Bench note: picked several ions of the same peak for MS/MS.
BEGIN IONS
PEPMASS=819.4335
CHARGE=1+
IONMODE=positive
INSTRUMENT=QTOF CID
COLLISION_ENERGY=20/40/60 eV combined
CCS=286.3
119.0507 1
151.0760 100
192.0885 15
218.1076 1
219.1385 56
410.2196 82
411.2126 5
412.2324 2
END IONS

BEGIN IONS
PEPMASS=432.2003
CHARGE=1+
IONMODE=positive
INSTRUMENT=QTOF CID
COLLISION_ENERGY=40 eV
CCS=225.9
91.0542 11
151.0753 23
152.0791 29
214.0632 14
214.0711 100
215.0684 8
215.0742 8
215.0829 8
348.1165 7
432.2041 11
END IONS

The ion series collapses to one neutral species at 409.2131 from 819.4335 as [2M+H]+; 409.2111 from 432.2003 as [M+Na]+.
MolecularFormula: C22H27N5O3. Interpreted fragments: from the [M+Na]+ precursor, 215.0684 C11H12NaO3+, 214.0711 C8H9N5NaO+, 151.0753 C9H11O2+, 91.0542 C7H7+. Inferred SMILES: COc1cc(C(C)NC(=O)c2nc3nc(C)cc(C)n3n2)ccc1OC1CCCC1.
